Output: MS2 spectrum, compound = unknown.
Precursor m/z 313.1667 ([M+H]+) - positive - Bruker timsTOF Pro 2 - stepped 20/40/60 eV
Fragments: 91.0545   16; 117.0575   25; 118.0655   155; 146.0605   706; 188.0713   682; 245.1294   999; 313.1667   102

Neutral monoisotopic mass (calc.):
312.1586
For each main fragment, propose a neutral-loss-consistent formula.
245.1294 C14H17N2O2+, 188.0713 C11H10NO2+, 146.0605 C9H8NO+, 118.0655 C8H8N+
Best-fit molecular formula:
C17H20N4O2
SMILES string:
CC(=O)N1CCc2cc(C(=O)NCCCn3ccnc3)ccc21
